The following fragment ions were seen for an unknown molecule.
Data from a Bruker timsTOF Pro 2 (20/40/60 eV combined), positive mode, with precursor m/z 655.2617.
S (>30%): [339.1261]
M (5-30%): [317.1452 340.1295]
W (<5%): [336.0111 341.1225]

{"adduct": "[2M+Na]+", "formula": "C16H20N4OS", "rdbe": "9", "smiles": "CC(C)c1csc2nc(Cc3ccn(C(C)C)n3)[nH]c(=O)c12"}
